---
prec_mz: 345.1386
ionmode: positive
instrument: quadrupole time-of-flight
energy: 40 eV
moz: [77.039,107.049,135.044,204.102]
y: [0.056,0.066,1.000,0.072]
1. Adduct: [M+H]+
2. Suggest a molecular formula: C17H20N4O2S
3. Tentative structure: COc1ccc(C(=O)N2CCN(c3nc(C4CC4)ns3)CC2)cc1
